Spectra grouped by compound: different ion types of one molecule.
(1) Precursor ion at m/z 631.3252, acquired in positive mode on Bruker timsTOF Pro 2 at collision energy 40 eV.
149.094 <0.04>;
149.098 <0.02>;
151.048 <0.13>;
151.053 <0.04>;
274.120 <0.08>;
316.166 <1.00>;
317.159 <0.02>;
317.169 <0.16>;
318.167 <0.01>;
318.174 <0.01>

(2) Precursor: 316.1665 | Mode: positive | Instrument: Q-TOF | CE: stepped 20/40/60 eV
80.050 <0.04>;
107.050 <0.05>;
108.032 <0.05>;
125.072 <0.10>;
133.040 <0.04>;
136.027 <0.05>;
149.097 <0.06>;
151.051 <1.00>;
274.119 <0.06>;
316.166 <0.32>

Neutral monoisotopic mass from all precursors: 315.1590 from 631.3252 as [2M+H]+; 315.1592 from 316.1665 as [M+H]+.
FORMULA	C17H21N3O3
FRAGMENTS	from the [2M+H]+ precursor, 316.166 C17H22N3O3+, 274.120 C14H16N3O3+
SMILES	n1(C)cc(NC(=O)NCc2cccc(OC(C)C)c2)ccc1=O
NAME	1-(1-methyl-6-oxo-1,6-dihydropyridin-3-yl)-3-{[3-(propan-2-yloxy)phenyl]methyl}urea
